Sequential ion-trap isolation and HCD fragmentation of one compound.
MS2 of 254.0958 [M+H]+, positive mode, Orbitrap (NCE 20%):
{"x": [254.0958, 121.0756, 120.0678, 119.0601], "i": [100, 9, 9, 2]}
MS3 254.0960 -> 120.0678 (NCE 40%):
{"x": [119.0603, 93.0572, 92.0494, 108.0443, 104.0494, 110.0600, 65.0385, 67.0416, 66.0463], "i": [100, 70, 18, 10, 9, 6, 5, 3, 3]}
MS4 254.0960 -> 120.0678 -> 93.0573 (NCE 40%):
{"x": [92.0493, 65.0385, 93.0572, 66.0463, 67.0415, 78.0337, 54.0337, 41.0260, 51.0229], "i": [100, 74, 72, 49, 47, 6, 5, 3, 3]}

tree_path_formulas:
C11H16N3O2S+ -(C4H8NO2S)-> C7H8N2+ -(CHN)-> C6H7N+
1. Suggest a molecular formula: C11H15N3O2S
2. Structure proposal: O=S(=O)(N1CCCC1)N1CCc2cccnc21
